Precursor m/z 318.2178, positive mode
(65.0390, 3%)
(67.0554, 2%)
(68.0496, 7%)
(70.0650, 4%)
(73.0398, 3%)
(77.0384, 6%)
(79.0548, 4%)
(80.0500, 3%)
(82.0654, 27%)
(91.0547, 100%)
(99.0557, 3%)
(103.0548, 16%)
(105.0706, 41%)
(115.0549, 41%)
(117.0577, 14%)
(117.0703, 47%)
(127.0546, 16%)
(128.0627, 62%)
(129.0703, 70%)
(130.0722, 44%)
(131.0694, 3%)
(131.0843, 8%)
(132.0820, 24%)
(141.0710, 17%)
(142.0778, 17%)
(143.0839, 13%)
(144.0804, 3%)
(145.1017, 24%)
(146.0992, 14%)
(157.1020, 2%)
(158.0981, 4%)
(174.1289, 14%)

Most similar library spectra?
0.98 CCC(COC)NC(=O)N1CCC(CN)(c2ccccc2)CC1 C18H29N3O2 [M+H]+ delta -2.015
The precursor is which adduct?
[M+H]+
From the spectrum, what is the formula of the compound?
C18H27N3O2
Proposed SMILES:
CC1COCC1NC(=O)N1CCC(CN)(c2ccccc2)CC1
Which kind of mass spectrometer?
Bruker timsTOF Pro 2
CE:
60 eV
CCS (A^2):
177.8
